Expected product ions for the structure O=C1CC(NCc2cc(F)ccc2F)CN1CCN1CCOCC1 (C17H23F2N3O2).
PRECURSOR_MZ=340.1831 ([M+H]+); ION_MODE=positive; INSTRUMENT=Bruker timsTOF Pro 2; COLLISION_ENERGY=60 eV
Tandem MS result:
82.066 / 14 C5H8N+,
96.069 / 3 C5H8N2+,
99.069 / 3 C5H9NO+,
110.061 / 18,
127.036 / 100 C7H5F2+,
140.031 / 7 C7H4F2N+,
168.063 / 3 C9H8F2N+,
194.078 / 3 C11H10F2N+
